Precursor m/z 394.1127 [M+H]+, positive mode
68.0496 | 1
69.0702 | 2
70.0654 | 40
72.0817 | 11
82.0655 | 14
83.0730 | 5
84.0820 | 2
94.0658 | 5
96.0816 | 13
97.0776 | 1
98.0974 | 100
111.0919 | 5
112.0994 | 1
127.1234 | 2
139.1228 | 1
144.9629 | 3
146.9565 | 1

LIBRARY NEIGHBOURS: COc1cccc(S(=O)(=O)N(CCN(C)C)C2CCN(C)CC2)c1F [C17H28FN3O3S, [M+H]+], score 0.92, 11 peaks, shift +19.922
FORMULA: C16H25Cl2N3O2S
DIAGNOSTIC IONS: 84.0820 = tetrahydropyridinium (piperidine type)
GROUPS: tertiary amine; sulfonamide; benzene ring; piperidine; aryl chloride
NAME: 3,4-dichloro-N-[2-(dimethylamino)ethyl]-N-(1-methylpiperidin-4-yl)benzene-1-sulfonamide
SMILES: CN(C)CCN(C1CCN(C)CC1)S(=O)(=O)c1ccc(Cl)c(Cl)c1
INSTRUMENT: Bruker timsTOF Pro 2
COLLISION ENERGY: 60 eV
CCS: 190.0
